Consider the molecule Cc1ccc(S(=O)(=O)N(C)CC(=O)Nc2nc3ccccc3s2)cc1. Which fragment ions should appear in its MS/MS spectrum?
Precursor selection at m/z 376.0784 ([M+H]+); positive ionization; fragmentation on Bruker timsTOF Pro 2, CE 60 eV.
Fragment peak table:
177.013 -> I=24 (C8H5N2OS+);
163.033 -> I=35 (C8H7N2S+);
155.017 -> I=36 (C7H7O2S+);
151.033 -> I=67 (C7H7N2S+);
136.022 -> I=30 (C7H6NS+);
91.054 -> I=999 (C7H7+);
65.039 -> I=34
Collision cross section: 187.1
